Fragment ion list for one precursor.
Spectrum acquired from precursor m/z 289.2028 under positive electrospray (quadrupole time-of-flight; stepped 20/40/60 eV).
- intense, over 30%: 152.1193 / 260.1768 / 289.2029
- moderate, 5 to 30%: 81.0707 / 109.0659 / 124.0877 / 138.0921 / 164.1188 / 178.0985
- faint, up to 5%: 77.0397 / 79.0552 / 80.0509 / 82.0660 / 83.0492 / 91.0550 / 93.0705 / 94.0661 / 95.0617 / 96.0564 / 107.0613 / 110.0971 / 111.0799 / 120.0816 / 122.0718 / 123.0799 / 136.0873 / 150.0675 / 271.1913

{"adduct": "[M+H]+", "formula": "C16H24N4O", "smiles": "CCn1nc(NC(=O)C2CC23CCNCC3)cc1C1CC1"}
